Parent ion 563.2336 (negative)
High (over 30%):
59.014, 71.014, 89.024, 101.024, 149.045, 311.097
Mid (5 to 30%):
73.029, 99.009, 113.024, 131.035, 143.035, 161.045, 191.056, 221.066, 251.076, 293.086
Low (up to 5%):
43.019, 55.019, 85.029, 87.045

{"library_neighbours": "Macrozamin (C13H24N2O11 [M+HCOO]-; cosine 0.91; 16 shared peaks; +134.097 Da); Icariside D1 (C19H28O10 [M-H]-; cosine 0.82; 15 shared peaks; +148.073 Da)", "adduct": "[M+HCOO]-", "candidate_formulas": "C17H35FN6O11 (+1.2 ppm), C24H38O12 (-1.8 ppm), C15H32F2N10O8 (-3.6 ppm); 152 CHNOPSFCl formulas within 5 ppm", "formula": "C24H38O12", "precursor_ion": "C25H39O14-", "fragments": "311.097 C11H19O10-, 191.056 C7H11O6-, 149.045 C5H9O5-, 101.024 C4H5O3-, 99.009 C4H3O3-, 89.024 C3H5O3-, 71.014 C3H3O2-, 59.014 C2H3O2-", "class": "Prenol lipids / Terpene glycosides", "smiles": "CC(=O)C=C=C1C(C)(C)CC(O)CC1(C)OC1OC(COC2OCC(O)(CO)C2O)C(O)C(O)C1O", "instrument": "Orbitrap ID-X, MSn scans merged into one pseudo-MS2", "collision_energy": "merged NCE 15/20/40/60"}
